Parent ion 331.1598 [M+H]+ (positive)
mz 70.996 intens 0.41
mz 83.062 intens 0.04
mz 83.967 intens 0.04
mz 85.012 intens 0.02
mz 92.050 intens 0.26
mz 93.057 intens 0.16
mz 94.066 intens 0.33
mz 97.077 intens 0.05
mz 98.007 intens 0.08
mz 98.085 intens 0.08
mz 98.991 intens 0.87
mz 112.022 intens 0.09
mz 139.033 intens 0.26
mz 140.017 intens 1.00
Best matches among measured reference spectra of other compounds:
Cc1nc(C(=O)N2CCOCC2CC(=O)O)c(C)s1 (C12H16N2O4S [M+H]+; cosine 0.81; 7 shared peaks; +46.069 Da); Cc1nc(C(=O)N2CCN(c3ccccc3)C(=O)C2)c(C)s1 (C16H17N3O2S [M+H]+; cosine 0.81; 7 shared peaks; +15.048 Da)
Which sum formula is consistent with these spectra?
C17H22N4OS
Fragmentation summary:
140.017 C6H6NOS+; 139.033 C6H7N2S+; 94.066 C6H8N+; 93.057 C6H7N+; 92.050 C6H6N+
Tentative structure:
Cc1nc(C(=O)N2CCN(Cc3cccnc3)CC2C)c(C)s1
Instrument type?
Bruker timsTOF Pro 2
Energy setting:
60 eV
Collision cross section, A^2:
175.0
